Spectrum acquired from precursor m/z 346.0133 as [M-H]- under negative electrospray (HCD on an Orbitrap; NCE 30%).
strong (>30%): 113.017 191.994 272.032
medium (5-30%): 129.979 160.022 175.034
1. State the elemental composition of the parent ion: C15H12N3OS3-
2. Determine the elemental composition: C15H13N3OS3
3. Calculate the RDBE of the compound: 11
4. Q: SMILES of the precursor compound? Cc1csc(NC(=O)CSc2nc(-c3ccccc3)cs2)n1
